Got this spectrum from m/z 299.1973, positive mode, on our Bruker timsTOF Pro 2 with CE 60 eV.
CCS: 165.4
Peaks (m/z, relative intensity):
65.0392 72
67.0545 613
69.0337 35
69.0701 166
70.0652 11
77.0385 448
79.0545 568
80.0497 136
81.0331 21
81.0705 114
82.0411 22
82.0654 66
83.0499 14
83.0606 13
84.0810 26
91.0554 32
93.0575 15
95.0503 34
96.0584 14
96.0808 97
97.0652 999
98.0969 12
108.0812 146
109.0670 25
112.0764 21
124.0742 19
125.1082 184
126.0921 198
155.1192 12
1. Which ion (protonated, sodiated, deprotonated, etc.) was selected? [M+H]+
2. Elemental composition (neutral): C15H26N2O4
3. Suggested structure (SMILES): C(OC)C1(C(=O)N2CCCC(CC(N)=O)C2)CCOCC1
